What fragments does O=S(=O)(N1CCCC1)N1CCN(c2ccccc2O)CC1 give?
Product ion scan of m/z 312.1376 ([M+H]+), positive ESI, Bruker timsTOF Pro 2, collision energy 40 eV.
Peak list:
+++, above 30% of base peak: 136.0762 | ++, 5-30%: 134.0603 148.0760 120.0448 | +, below 5%: 178.1098 122.0604
Collision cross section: 170.1
